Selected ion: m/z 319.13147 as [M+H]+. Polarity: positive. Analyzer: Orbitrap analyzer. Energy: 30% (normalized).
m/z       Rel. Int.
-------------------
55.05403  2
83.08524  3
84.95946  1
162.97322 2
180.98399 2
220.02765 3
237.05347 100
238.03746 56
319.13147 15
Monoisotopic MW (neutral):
318.1247
Give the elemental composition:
C16H19ClN4O
SMILES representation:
Cc1nc(C(=O)NC2CCCCC2)nn1-c1cccc(Cl)c1
